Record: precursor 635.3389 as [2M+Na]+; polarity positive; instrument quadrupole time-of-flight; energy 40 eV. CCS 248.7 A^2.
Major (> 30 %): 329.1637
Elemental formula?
C17H23FN2O2
Annotated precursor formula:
C34H46F2N4NaO4+
